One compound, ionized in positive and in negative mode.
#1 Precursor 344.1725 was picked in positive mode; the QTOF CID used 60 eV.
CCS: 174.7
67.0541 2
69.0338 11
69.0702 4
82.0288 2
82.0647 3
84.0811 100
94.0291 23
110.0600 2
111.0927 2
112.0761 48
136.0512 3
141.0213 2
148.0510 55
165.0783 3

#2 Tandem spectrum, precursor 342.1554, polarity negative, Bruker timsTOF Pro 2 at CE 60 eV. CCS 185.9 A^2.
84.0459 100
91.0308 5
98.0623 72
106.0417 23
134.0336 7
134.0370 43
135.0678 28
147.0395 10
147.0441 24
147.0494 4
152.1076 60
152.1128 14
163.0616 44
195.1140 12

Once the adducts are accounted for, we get 343.1652 from 344.1725 as [M+H]+; 343.1627 from 342.1554 as [M-H]-.
Neutral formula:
C17H21N5O3
MS2 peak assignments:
from the [M+H]+ precursor, 148.0510 C7H6N3O+; 112.0761 C6H10NO+; 94.0291 C5H4NO+; 84.0811 C5H10N+; 69.0338 C4H5O+
Q: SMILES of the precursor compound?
O=C(NCc1nc(-c2ccco2)n[nH]1)C1CCCN(C(=O)C2CC2)C1
